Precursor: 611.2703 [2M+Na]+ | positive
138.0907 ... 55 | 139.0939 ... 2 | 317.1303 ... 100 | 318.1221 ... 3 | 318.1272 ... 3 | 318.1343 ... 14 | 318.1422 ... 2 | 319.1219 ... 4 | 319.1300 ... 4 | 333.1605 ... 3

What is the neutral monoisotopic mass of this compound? 294.1402
Elemental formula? C15H22N2O2S
Ion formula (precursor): C30H44N4NaO4S2+
Q: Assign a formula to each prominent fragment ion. 138.0907 C8H12NO+
Key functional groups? alcohol; urea; thioether; benzene ring
Propose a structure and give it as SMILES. CSc1ccc(CNC(=O)N(C)CC(O)C2CC2)cc1
Instrument: Bruker timsTOF Pro 2
CE: 60 eV
CCS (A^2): 235.6
